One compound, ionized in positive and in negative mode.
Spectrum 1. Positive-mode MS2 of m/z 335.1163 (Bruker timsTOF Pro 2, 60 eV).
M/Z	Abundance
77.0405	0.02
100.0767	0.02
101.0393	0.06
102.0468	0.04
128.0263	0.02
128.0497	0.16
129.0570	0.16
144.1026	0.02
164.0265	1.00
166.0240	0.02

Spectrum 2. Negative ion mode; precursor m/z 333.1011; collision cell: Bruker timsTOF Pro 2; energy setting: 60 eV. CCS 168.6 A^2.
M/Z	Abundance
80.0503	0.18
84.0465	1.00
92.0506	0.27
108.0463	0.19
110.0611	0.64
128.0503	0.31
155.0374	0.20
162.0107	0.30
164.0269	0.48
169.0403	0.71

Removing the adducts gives 334.1090 from 335.1163 as [M+H]+; 334.1084 from 333.1011 as [M-H]-.
FORMULA: C17H19ClN2O3
FRAGMENTS: from the [M+H]+ precursor, 164.0265 C9H7ClN+, 129.0570 C9H7N+, 128.0497 C9H6N+, 101.0393 C8H5+
SMILES: O=C(Cc1c[nH]c2cccc(Cl)c12)N1CCOC2COCCC21
NAME: rac-1-[(4aR,8aR)-octahydropyrano[3,4-b][1,4]oxazin-1-yl]-2-(4-chloro-1H-indol-3-yl)ethan-1-one
